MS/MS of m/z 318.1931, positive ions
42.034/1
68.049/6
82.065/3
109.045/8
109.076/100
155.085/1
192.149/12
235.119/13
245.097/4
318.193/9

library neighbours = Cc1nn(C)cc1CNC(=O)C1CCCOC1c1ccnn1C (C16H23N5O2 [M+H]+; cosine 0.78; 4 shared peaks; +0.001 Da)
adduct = [M+H]+
formula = C16H23N5O2
smiles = COc1cnc(OC2CCN(Cc3cn(C)nc3C)CC2)nc1
instrument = Orbitrap ID-X
collision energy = stepped or merged NCE 15/20/60
